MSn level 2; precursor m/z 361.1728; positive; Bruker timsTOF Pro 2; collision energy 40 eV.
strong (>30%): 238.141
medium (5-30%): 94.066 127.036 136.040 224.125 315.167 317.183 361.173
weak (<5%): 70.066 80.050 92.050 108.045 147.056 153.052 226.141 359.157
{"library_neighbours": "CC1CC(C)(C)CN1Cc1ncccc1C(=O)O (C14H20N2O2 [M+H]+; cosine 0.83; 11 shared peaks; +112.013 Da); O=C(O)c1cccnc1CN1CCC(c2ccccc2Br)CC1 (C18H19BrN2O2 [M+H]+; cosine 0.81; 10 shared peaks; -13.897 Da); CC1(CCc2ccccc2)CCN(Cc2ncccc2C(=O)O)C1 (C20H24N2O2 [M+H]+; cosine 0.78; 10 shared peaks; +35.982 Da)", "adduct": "[M+H]+", "candidate_formulas": "C15H25F5N2S (-0.9 ppm), C23H24N2S (-1.4 ppm), C20H22F2N2O2 (+1.6 ppm), C12H30Cl2N6S (+7.1 ppm), C12H23F3N4O5 (+9.6 ppm); 71 CHNOPSFCl formulas within 10 ppm", "formula": "C20H22F2N2O2", "fragments": "317.183 C19H23F2N2+; 315.167 C19H21F2N2+; 238.141 C14H18F2N+; 136.040 C7H6NO2+; 127.036 C7H5F2+", "rdbe": "10", "name": "2-({4-[2-(2,4-difluorophenyl)ethyl]piperidin-1-yl}methyl)pyridine-3-carboxylic acid", "smiles": "O=C(O)c1cccnc1CN1CCC(CCc2ccc(F)cc2F)CC1"}
